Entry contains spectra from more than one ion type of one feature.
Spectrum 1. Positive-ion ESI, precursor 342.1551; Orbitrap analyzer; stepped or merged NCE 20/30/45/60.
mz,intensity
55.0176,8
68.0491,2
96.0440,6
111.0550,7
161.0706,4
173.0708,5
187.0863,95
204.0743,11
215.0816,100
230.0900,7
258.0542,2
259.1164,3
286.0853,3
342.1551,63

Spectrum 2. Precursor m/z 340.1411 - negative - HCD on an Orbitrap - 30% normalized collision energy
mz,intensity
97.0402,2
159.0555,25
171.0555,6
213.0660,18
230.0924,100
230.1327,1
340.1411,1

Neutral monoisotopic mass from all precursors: 341.1478 from 342.1551 as [M+H]+, 341.1484 from 340.1411 as [M-H]-.
1. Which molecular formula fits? C17H19N5O3
2. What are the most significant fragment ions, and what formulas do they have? from the [M+H]+ precursor, 215.0816 C12H11N2O2+, 187.0863 C11H11N2O+, 111.0550 C5H7N2O+, 96.0440 C5H6NO+, 55.0176 C3H3O+
3. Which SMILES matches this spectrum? Cc1noc(CCNC(=O)CCCc2nc(=O)c3ccccc3[nH]2)n1
